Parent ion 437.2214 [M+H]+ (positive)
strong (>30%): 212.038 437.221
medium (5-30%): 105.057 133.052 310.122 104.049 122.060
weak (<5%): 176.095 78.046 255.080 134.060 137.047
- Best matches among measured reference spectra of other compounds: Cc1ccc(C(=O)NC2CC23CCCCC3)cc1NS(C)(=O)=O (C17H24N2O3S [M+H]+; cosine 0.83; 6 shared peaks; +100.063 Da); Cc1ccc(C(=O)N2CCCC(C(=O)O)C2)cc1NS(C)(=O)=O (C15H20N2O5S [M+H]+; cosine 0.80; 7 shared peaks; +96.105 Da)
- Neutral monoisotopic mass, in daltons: 436.2144
- Which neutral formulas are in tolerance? C19H34FN2O6P (+0.6 ppm), C21H32N4O4S (-0.7 ppm), C20H36O8S (+2.4 ppm), C25H24N8 (+4.0 ppm); 70 CHNOPSFCl formulas within 5 ppm
- Neutral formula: C21H32N4O4S
- Major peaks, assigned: 310.122 C14H20N3O3S+; 212.038 C9H10NO3S+; 133.052 C8H7NO+; 105.057 C7H7N+; 104.049 C7H6N+
- Predicted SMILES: N1(CC(=O)N2CCCCCC2)CCN(C(=O)c2ccc(C)c(NS(C)(=O)=O)c2)CC1
- Instrument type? Orbitrap ID-X, MSn scans merged into one pseudo-MS2
- Collision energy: merged NCE 15/20/40/45/60
